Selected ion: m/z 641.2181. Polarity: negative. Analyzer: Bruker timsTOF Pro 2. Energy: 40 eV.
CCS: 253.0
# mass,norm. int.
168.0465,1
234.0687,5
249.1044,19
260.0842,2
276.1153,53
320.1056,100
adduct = [2M-H]-
formula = C15H16FN3O4
rdbe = 9
smiles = COc1cc(C(=O)Nc2cnn(C(C)(C)C(=O)O)c2)ccc1F
